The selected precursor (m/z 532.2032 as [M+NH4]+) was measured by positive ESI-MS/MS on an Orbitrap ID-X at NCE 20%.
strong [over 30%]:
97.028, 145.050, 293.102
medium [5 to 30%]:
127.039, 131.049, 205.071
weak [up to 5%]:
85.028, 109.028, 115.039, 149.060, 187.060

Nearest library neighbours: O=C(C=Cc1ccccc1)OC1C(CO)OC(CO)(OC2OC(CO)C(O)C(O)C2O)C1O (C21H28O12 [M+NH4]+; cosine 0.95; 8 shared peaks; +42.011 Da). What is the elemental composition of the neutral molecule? C23H30O13. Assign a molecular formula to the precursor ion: C23H34NO13+. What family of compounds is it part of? Phenylpropanoids and polyketides > Cinnamic acids and derivatives > Cinnamic acid esters. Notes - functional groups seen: ester; alcohol; glycoside; benzene ring. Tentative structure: CC(=O)OCC1OC(OC2(CO)OC(CO)C(OC(=O)C=Cc3ccccc3)C2O)C(O)C(O)C1O.
